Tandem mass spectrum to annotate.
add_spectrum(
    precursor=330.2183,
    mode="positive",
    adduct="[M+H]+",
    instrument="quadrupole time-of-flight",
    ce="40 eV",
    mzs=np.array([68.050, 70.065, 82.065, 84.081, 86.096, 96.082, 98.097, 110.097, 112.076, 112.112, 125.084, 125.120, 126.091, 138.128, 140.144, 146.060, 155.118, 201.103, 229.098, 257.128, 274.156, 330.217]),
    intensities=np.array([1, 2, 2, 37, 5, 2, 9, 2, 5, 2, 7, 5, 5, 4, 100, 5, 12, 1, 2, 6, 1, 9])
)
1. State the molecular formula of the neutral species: C19H27N3O2
2. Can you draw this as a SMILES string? C1CC(NC(=O)COc2ccc(CC#N)cc2)CCN1CC(C)C
